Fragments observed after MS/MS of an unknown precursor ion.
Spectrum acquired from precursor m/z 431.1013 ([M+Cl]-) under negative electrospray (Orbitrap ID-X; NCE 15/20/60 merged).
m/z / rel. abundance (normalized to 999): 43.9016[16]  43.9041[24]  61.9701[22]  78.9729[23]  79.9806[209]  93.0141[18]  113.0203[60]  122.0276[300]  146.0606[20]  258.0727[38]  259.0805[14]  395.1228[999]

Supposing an [M+Cl]- ion, M works out to 431.1013 - 34.9694 = 396.1319 Da.
Even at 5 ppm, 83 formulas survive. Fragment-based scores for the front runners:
C19H22F2N2O3S -0.1 ppm, 98%
C10H24F3N6O3PS -0.3 ppm, 90%
C9H20F4N8O3S +1.0 ppm, 92%
C13H24N4O8S +1.0 ppm, 96%
C11H26F2N4O5S2 +1.6 ppm, 96%
Assigning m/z 93.0141 as C6H2F- works for C19H22F2N2O3S; the same peak has no subformula in C13H24N4O8S.
Formula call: C19H22F2N2O3S | -0.1 ppm | RDBE 9
Assign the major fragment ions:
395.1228 C19H21F2N2O3S-, loss of hydrogen chloride (ClH)
122.0276 C3H8NO2S-, loss of C16H14ClF2NO
113.0203 C6H3F2-, loss of C13H19ClN2O3S
79.9806 H2NO2S-, loss of C19H20ClF2NO
Fragments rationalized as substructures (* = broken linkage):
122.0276 *NS(=O)(=O)C(C)C
113.0203 *c1cc(F)cc(F)c1
79.9806 *NS(*)(=O)=O
So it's CC(CNS(=O)(=O)C(C)C)c1ccc(NC(=O)c2cc(F)cc(F)c2)cc1, which fits C19H22F2N2O3S.
